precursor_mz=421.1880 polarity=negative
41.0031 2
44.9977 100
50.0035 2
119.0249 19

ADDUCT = [M+HCOO]-
NEUTRAL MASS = 376.1899
FORMULA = C22H24N4O2
FRAGMENTS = 119.0249 C6H3N2O-
RDBE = 13
SMILES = O=C(NC(c1ccccc1)C1CCC1)N1CCC(Oc2ccc(C#N)cn2)C1
INSTRUMENT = Orbitrap ID-X, MSn scans merged into one pseudo-MS2
COLLISION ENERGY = merged NCE 15/20/40/60
